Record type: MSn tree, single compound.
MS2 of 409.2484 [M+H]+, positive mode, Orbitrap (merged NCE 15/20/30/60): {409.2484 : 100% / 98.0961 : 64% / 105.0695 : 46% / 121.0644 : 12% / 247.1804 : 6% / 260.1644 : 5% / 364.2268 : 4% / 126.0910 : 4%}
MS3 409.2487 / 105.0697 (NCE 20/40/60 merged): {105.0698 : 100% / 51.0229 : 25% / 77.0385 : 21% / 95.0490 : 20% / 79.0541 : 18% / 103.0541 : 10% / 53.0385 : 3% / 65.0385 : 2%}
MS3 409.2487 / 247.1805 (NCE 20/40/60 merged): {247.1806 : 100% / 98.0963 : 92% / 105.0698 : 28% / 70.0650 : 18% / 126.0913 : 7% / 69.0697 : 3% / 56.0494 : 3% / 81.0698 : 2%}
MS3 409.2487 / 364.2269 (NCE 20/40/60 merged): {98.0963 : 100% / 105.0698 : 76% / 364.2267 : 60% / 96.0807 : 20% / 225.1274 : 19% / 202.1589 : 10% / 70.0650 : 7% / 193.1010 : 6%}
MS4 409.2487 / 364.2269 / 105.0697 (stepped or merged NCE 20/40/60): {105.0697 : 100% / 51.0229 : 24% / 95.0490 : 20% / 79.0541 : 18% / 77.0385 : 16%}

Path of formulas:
C25H33N2O3+, minus C17H24N2O3 gives C8H9+
C25H33N2O3+, minus C10H10O2 gives C15H23N2O+
C25H33N2O3+, minus CH3NO gives C24H30NO2+, minus C16H21NO2 gives C8H9+
{"formula": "C25H32N2O3", "smiles": "c1cc(OC)ccc1CCC(=O)N1CCCC(C)(C(=O)NCc2ccccc2C)C1", "name": "1-[3-(4-METHOXYPHENYL)PROPANOYL]-3-METHYL-N-[(2-METHYLPHENYL)METHYL]PIPERIDINE-3-CARBOXAMIDE"}
